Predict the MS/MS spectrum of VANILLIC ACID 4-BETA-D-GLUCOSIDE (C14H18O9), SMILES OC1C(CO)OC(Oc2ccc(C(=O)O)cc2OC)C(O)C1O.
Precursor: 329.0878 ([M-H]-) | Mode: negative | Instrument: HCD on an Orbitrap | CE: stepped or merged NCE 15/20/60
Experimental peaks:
# faint [below 5%]
123.045 [C7H7O2-]
# moderate [5-30%]
152.012 [C7H4O4-],329.085
# intense [above 30% of base peak]
108.022 [C6H4O2-],167.035 [C8H7O4-]
